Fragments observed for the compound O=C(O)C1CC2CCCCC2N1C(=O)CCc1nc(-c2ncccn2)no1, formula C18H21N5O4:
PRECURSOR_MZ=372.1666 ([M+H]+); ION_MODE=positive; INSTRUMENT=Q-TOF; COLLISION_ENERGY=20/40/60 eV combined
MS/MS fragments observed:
79.029 | 82 <C4H3N2+>
81.070 | 43 <C6H9+>
121.051 | 1000 <C5H5N4+>
122.035 | 26 <C5H4N3O+>
124.112 | 342 <C8H14N+>
170.118 | 94 <C9H16NO2+>
175.062 | 135 <C8H7N4O+>
203.057 | 347 <C9H7N4O2+>
326.162 | 503 <C17H20N5O2+>
354.157 | 43 <C18H20N5O3+>
372.167 | 347 <C18H22N5O4+>
CCS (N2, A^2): 180.6
